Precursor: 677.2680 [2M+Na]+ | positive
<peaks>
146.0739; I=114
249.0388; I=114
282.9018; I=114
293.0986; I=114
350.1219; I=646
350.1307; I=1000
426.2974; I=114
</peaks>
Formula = C18H18FN3O2
Instrument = Bruker timsTOF Pro 2
Collision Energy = 60 eV
Ccs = 241.0
